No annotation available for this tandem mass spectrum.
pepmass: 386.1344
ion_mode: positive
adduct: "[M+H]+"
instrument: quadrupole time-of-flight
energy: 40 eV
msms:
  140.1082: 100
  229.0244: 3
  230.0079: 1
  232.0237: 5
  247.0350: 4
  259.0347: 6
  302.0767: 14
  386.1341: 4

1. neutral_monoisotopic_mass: 385.1260
2. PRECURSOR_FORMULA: C20H21FN3O2S+
3. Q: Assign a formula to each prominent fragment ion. 302.0767 C15H13FN3OS+, 259.0347 C13H8FN2OS+, 140.1082 C8H14NO+
4. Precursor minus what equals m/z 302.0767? C5H8O
5. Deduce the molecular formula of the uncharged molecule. C20H20FN3O2S
6. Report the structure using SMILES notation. O=c1[nH]c(CN2CCOC3CCCC32)nc2cc(-c3ccc(F)cc3)sc12
